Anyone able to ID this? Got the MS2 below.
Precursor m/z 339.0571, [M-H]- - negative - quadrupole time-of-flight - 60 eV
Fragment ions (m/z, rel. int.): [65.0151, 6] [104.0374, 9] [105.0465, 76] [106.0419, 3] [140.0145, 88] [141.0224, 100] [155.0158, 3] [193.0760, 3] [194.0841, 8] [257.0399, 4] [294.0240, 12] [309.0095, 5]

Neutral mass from [M-H]-: 339.0571 + 1.0073 = 340.0644 Da.
Of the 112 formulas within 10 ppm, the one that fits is C15H17ClN2O3S (-1.4 ppm, RDBE 8).
So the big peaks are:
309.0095 C13H10ClN2O3S-, loss of C2H6
294.0240 C13H11ClN2O2S-, loss of C2H5O
257.0399 C13H9N2O2S-, loss of C2H7ClO
155.0158 C7H7O2S-, loss of C8H9ClN2O
141.0224 C6H6ClN2-, loss of C9H10O3S
105.0465 C6H5N2-, loss of C9H11ClO3S
Candidate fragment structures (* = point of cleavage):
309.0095 *OCc1cccc(S(=O)(=O)Nc2ccnc(C)c2Cl)c1
294.0240 *Cc1cccc(S(=O)(=O)Nc2ccnc(C)c2Cl)c1
257.0399 *Cc1cccc(S(=O)(=O)Nc2ccnc(C)c2*)c1
155.0158 *Cc1cccc(S(*)(=O)=O)c1
The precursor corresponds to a C15H17ClN2O3S species with structure c1cc(NS(=O)(=O)c2cccc(COCC)c2)c(Cl)c(C)n1.
